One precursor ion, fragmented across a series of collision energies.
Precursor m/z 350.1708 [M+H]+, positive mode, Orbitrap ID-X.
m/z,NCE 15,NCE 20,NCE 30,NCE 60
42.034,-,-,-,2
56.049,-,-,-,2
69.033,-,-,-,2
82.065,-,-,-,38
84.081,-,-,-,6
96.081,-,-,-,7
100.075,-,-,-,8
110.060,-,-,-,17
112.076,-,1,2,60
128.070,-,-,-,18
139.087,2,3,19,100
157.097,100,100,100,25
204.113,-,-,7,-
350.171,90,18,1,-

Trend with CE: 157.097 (C7H13N2O2+) dominant early, 139.087 (C7H11N2O+) dominant late.
Q: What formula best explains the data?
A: C17H23N3O5
Q: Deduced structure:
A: CN(C(=O)CN1CCCC(O)(C(N)=O)C1)c1ccccc1C(=O)OC
